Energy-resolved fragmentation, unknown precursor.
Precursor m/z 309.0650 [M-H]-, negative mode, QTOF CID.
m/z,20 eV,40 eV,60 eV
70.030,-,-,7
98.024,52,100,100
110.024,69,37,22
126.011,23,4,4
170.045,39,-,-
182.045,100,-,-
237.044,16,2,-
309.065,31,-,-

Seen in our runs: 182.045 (C8H8NO4-) tops the low-energy scan, 98.024 (C4H4NO2-) tops the high-energy scan.
Fragments	237.044 C11H10ClN2O2-; 182.045 C8H8NO4-; 170.045 C7H8NO4-; 126.011 C6H5ClN-; 110.024 C5H4NO2-; 98.024 C4H4NO2-
Formula	C14H15ClN2O4
Smiles	O=C(O)CCNC(=O)C1CC(=O)N(c2ccc(Cl)cc2)C1
